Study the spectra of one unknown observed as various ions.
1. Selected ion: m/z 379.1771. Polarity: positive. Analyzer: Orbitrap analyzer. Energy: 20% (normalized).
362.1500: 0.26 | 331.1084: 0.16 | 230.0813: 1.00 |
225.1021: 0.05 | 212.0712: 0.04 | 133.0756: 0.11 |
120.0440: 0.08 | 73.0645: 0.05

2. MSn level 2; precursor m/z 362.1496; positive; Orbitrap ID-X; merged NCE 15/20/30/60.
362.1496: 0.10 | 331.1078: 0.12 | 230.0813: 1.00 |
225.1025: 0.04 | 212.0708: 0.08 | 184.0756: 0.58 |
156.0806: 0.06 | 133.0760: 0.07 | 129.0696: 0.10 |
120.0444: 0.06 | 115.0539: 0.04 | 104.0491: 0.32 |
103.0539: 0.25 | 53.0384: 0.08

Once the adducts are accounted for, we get 361.1433 from 379.1771 as [M+NH4]+, 361.1423 from 362.1496 as [M+H]+.
Which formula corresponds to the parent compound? C21H19N3O3. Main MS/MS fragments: from the [M+NH4]+ precursor, 362.1500 C21H20N3O3+; 331.1084 C20H15N2O3+; 212.0712 C13H10NO2+; 133.0756 C8H9N2+; 120.0440 C7H6NO+. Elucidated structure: CNC(=O)c1cccc(NC(=O)c2nc(-c3ccccc3)oc2C2CC2)c1.
